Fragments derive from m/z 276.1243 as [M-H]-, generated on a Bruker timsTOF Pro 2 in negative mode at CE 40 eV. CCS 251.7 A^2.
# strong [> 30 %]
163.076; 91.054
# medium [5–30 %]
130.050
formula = C15H19NO4
fragments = 130.050 C5H8NO3-, 91.054 C7H7-
smiles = O=C(O)C1COCCN1C(=O)CCCc1ccccc1
